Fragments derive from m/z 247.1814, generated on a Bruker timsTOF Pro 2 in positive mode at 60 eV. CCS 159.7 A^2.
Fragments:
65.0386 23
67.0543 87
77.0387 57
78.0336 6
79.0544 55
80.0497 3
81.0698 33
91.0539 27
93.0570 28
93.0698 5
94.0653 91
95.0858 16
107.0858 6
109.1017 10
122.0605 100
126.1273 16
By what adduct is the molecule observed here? [M+H]+
Chemical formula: C15H22N2O
Functional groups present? amide, pyrrolidine
Which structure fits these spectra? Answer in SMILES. C12CCCCC1CN(C(=O)c1[nH]c(C)cc1C)C2
